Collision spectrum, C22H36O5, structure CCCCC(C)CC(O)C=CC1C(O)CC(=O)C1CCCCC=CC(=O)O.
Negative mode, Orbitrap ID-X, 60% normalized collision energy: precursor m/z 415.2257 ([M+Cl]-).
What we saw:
strong (>30%): 106.042 [C7H6O-] 189.128 [C13H17O-] 299.237 [C21H31O-]
medium (5-30%): 107.050 [C7H7O-] 109.066 [C7H9O-] 119.050 [C8H7O-] 121.065 [C8H9O-] 213.128 [C15H17O-]
